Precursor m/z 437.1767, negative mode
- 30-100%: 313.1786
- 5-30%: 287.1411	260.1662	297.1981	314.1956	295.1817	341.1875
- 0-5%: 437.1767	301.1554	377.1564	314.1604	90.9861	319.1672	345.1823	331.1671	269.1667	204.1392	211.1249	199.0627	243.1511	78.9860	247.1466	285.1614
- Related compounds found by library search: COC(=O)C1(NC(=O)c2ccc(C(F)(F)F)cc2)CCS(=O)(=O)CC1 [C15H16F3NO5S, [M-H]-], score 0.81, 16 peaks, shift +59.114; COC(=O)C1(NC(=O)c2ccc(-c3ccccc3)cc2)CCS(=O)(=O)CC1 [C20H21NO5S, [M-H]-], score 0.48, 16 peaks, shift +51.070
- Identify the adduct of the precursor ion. [M-H]-
- Which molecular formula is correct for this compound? C21H30N2O6S
- RDB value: 8
- Predicted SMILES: COC(=O)C1(NC(=O)c2ccc(CN3CC(C)OC(C)C3)cc2)CCS(=O)(=O)CC1
- Exam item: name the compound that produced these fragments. methyl 4-{4-[(2,6-dimethylmorpholin-4-yl)methyl]benzamido}-1,1-dioxo-1lambda6-thiane-4-carboxylate
- MS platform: Bruker timsTOF Pro 2
- Collision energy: 40 eV
- Collision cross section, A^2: 217.1
